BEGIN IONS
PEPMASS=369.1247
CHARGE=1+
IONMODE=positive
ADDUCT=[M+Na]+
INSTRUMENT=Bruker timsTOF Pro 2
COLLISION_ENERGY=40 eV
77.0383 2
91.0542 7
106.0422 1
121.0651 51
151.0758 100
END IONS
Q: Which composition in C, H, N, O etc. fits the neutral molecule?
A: C18H22N2O3S
Q: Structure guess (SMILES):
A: COc1ccc(CN(C(=O)CC2CCC2)c2nccs2)c(OC)c1
